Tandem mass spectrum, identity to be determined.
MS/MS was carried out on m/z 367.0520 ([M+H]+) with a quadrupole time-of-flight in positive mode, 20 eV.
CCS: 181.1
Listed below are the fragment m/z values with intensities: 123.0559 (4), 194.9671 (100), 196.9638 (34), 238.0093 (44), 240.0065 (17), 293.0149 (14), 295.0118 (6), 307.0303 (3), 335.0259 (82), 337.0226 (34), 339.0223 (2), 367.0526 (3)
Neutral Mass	366.0441
Neutral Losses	CH4O (methanol) to 335.0259; C3H6O2 (C3H6O2 (methyl acetate or propionic acid)) to 293.0149
Formula	C16H15ClN2O4S
Rdbe	10
Smiles	COC(=O)CC1C(=O)NCCN1C(=O)c1sc2ccccc2c1Cl
